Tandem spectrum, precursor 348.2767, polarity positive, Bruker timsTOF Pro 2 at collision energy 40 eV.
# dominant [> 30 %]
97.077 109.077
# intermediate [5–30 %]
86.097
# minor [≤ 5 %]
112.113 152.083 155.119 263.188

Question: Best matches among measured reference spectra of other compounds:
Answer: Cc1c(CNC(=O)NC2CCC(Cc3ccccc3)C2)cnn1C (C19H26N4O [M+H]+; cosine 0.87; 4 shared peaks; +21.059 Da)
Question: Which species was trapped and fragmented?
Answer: [M+H]+
Question: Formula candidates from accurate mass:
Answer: C16H34FN5O2 (-0.7 ppm), C19H33N5O (+2.6 ppm), C18H37NO5 (+6.5 ppm); 7 CHNOPSFCl formulas within 10 ppm
Question: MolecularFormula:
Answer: C19H33N5O
Question: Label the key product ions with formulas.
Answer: 263.188 C14H23N4O+, 155.119 C8H15N2O+, 109.077 C6H9N2+, 97.077 C5H9N2+, 86.097 C5H12N+
Question: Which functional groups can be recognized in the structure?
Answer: tertiary amine, urea, piperidine, pyrazole
Question: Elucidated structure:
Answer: Cc1c(CNC(=O)NCC2(N3CCCCC3)CCCCC2)cnn1C
